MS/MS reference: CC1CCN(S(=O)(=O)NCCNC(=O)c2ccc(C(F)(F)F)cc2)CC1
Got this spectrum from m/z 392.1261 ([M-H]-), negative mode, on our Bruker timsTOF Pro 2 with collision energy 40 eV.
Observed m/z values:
- SHORT: 64.971 [HO2S-]; 94.992 [H3N2O2S-]; 188.032 [C8H5F3NO-]; 202.049 [C9H7F3NO-]
- MEDIUM: 78.974 [HNO2S-]; 91.982 [CH2NO2S-]; 145.027 [C7H4F3-]; 211.050 [C10H6F3N2-]; 229.059 [C10H8F3N2O-]
- TALL: 79.958 [O3S-]; 80.966; 177.071; 213.064 [C10H8F3N2-]; 293.022 [C10H8F3N2O3S-]
Ion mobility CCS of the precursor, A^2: 190.2
